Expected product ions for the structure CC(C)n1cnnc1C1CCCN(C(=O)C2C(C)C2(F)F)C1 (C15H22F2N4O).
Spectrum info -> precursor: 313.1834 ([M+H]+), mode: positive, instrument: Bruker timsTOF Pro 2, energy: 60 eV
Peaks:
mz_values <- c(65.020, 69.034, 71.030, 82.040, 83.048, 91.036, 92.050, 96.056, 99.024, 108.056, 119.031, 120.056, 121.063, 122.072, 124.087, 134.072, 136.087, 151.099, 153.114, 203.130)
intensity_values <- c(3, 2, 20, 11, 4, 6, 3, 13, 8, 4, 5, 4, 3, 6, 100, 2, 10, 7, 24, 2)
ion <- c("C2H3F2+", "C4H5O+", "C4H4F+", "C3H4N3+", "C5H7O+", "C4H5F2+", "C6H6N+", "C4H6N3+", "C5H4FO+", "C5H6N3+", "C5H5F2O+", "C6H6N3+", "C8H9O+", "C6H8N3+", "C6H10N3+", NA, "C7H10N3+", NA, "C7H13N4+", "C11H15N4+")
Ion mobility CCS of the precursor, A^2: 168.6
